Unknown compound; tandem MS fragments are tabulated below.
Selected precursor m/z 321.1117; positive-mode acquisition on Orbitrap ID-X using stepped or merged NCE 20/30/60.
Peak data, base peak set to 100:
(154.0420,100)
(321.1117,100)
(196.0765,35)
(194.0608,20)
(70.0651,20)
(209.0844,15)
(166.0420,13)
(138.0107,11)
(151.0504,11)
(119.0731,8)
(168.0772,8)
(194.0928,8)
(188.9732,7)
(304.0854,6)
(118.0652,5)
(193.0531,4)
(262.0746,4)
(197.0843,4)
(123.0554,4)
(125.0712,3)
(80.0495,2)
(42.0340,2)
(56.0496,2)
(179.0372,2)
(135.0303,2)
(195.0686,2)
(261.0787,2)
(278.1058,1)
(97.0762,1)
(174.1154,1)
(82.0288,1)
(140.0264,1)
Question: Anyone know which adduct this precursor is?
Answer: [M+H]+
Question: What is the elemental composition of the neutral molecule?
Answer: C15H17ClN4O2
Question: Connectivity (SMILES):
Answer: O=c1cc(CN2CCN(c3ccc(Cl)cc3)CC2)[nH]c(=O)[nH]1
